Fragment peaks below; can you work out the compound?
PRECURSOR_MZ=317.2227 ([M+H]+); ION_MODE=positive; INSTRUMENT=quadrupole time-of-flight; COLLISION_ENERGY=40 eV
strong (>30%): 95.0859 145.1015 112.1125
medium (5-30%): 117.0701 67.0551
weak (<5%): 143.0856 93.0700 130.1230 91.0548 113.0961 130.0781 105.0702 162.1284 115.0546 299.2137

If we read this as [M+H]+, the neutral should be 317.2227 - 1.0073 = 316.2154 Da.
Elemental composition C19H28N2O2 (+1.1 ppm, RDBE 7), picked from 12 formulas within 10 ppm.
Main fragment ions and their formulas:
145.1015 C11H13+, loss of C8H16N2O2
143.0856 C11H11+, loss of C8H18N2O2
117.0701 C9H9+, loss of C10H20N2O2
112.1125 C7H14N+, loss of C12H15NO2
95.0859 C7H11+, loss of C12H18N2O2
93.0700 C7H9+, loss of C12H20N2O2
67.0551 C5H7+, loss of C14H22N2O2
Answer: C19H28N2O2, O=C(NCCC1Cc2ccccc2C1)NCC1CCCC(O)C1
